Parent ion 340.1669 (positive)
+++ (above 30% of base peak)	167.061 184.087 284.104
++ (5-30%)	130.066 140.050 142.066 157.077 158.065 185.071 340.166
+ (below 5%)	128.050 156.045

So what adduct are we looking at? [M+H]+. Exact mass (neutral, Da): 339.1583. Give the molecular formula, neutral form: C19H21N3O3. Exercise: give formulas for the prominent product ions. 284.104 C15H14N3O3+; 184.087 C11H10N3+; 142.066 C10H8N+; 140.050 C10H6N+; 130.066 C9H8N+; 128.050 C9H6N+. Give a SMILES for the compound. CC(C)(C)OC(=O)CCc1nc(Cc2cccc3cccnc23)no1. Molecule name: tert-butyl 3-{3-[(quinolin-8-yl)methyl]-1,2,4-oxadiazol-5-yl}propanoate. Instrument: Bruker timsTOF Pro 2. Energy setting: 20/40/60 eV combined. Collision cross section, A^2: 176.9.
